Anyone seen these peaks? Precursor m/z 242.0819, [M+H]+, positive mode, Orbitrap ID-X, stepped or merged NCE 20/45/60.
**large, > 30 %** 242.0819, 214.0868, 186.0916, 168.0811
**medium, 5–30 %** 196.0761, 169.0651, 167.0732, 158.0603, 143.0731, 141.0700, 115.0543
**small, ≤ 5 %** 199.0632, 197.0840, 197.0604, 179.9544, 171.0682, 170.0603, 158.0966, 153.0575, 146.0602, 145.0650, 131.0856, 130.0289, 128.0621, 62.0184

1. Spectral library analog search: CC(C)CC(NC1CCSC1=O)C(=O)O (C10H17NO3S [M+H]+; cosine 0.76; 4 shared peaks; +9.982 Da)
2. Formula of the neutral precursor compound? C14H11NO3
3. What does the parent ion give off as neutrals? CO (carbon monoxide) to 214.0868
4. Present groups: lactam; ketone; benzene ring
5. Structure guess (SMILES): O=C1C(=O)c2ccccc2C2=C1C(C)(C)C(=O)N2
